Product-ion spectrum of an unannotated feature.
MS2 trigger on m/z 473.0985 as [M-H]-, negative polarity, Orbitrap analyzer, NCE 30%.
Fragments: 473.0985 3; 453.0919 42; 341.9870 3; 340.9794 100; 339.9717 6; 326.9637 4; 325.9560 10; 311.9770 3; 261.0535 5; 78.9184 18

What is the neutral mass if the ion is [M-H]-? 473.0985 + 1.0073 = 474.1058 Da.
Elemental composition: C22H24BrFN4O2, -1.9 ppm, RDBE 12.
Can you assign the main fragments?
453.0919 C22H22BrN4O2-, loss of hydrogen fluoride (FH)
341.9870 C15H9BrN3O2-, loss of C7H14FN
340.9794 C15H8BrN3O2-, loss of C7H15FN
339.9717 C15H7BrN3O2-, loss of C7H16FN
326.9637 C14H6BrN3O2-, loss of C8H17FN
325.9560 C14H5BrN3O2-, loss of C8H18FN
311.9770 C14H7BrN3O-, loss of C8H16FNO
78.9184 Br-, loss of C22H23FN4O2; bromide
Name: Vandetanib; Formula: C22H24BrFN4O2; SMILES: CN1CCC(COc2cc3ncnc(Nc4ccc(Br)cc4F)c3cc2OC)CC1
